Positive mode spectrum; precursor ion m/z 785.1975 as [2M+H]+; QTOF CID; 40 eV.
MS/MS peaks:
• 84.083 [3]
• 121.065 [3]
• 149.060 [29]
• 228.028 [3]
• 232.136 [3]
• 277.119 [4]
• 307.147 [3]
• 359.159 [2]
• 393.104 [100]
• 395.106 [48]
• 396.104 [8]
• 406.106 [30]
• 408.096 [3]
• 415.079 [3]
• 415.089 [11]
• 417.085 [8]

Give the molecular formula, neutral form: C19H21ClN2O3S
Assigned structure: COc1cc(C(=O)N2CCC(C)(NC(=O)c3cc(Cl)cs3)C2)ccc1C
Proposed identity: 4-chloro-N-[1-(3-methoxy-4-methylbenzoyl)-3-methylpyrrolidin-3-yl]thiophene-2-carboxamide
